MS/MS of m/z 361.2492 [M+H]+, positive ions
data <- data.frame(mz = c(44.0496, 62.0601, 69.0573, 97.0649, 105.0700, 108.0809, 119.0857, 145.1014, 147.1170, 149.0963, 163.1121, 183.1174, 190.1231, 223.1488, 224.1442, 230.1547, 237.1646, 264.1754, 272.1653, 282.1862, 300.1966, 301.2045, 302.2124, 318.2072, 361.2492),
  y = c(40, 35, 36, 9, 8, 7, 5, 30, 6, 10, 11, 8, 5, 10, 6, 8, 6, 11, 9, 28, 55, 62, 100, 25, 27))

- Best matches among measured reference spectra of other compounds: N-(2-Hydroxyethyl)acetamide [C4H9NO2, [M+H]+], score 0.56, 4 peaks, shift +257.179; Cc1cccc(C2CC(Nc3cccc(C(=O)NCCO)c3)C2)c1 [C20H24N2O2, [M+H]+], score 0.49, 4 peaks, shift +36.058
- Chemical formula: C21H32N2O3
- Assigned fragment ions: 302.2124 C19H28NO2+; 301.2045 C19H27NO2+; 300.1966 C19H26NO2+
- Key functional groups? ketone; primary amine; steroid-type tetracycle
- Best-matching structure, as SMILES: CC12CCC3C(CC(=O)C4CC(=NOCCN)CCC43C)C1CCC2=O
- Exam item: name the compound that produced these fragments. Istaroxime
- Instrument: Orbitrap ID-X
- Which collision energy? NCE 30
